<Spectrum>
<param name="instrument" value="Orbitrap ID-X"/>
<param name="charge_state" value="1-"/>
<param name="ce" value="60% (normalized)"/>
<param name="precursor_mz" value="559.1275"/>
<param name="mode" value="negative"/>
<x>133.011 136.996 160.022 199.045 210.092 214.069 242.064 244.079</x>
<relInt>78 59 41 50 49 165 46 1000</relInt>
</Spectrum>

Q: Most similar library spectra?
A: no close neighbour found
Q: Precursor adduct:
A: [M+HCOO]-
Q: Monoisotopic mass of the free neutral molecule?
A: 514.1286
Q: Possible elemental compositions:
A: C14H26F4N6O6S2 (+0.3 ppm), C13H26Cl2F6N6O4 (-0.7 ppm), C20H25F3O12 (-1.0 ppm), C25H21F3N4O3S (+1.3 ppm), C24H32Cl2N2O2S2 (+2.1 ppm); 268 CHNOPSFCl formulas within 5 ppm
Q: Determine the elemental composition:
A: C25H21F3N4O3S
Q: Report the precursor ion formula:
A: C26H22F3N4O5S-
Q: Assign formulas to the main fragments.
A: 242.064 C14H12NOS-, 136.996 C3F3N2O-
Q: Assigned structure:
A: O=C(NCC1(c2nc(-c3ccccc3)cs2)CCOCC1)c1cccc(-c2noc(C(F)(F)F)n2)c1
